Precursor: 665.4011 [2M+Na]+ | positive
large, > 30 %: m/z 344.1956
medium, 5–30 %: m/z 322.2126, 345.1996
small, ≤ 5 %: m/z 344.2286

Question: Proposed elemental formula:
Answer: C17H27N3O3
Question: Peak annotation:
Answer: 344.1956 C17H27N3NaO3+
Question: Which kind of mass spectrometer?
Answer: Bruker timsTOF Pro 2
Question: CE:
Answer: 20 eV
Question: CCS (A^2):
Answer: 255.7
